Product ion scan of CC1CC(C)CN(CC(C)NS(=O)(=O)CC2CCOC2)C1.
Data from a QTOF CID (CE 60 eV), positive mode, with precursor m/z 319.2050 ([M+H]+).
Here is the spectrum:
(83.050 12)
(83.086 14)
(86.097 4)
(97.102 7)
(98.097 6)
(110.097 4)
(112.113 15)
(114.129 7)
(124.113 16)
(126.128 100)
(152.144 5)
(154.160 55)
